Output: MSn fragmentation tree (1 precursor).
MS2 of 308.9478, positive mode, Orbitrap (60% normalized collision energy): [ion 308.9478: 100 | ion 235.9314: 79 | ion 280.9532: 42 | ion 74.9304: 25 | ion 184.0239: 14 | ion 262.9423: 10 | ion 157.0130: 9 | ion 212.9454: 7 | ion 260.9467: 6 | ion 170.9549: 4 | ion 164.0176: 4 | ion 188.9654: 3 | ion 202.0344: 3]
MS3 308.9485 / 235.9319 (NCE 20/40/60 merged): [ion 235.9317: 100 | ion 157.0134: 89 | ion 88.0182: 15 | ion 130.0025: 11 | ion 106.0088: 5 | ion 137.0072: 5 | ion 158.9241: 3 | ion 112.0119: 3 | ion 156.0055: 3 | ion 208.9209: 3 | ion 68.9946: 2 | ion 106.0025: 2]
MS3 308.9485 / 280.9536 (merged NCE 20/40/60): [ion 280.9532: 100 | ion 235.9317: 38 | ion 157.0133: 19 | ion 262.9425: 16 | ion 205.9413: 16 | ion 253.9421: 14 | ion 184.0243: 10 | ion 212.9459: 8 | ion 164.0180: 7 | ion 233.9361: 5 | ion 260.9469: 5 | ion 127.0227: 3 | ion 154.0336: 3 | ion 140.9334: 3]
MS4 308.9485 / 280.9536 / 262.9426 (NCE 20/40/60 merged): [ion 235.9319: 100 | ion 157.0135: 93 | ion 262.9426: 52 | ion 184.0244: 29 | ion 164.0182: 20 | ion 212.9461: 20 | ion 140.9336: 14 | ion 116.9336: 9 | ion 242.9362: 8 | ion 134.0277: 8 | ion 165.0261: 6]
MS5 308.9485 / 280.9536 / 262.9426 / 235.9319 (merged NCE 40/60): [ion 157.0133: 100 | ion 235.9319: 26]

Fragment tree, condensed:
C9H5BrF3N2O2+, minus CO gives C8H5BrF3N2O+, minus H2O gives C8H3BrF3N2+, minus CHN gives C7H2BrF3N+
- Selected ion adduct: [M+H]+
- Predicted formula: C9H4BrF3N2O2
- In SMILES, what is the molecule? c1(C(=O)O)cn2cc(Br)cc(C(F)(F)F)c2n1
